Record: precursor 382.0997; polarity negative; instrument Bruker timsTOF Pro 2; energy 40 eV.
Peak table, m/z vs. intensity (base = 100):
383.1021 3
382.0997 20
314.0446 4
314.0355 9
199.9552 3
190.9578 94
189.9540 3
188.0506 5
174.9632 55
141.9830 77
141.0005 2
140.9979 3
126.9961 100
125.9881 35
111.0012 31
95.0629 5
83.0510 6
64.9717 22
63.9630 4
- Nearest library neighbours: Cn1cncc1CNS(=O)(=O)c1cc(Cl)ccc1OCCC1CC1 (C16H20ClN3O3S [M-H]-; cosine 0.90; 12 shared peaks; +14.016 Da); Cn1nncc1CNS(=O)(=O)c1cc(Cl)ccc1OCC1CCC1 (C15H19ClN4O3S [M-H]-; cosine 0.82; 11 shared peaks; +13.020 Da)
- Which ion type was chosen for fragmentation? [M-H]-
- Determine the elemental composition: C17H22ClN3O3S
- Precursor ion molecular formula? C17H21ClN3O3S-
- Interpreted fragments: 190.9578 C6H4ClO3S-; 174.9632 C6H4ClO2S-; 126.9961 C6H4ClO-
- Structural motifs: sulfonamide, benzene ring, pyrazole, aryl chloride
- Structure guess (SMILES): Cc1cc(CNS(=O)(=O)c2cc(Cl)ccc2OCC2CCC2)n(C)n1
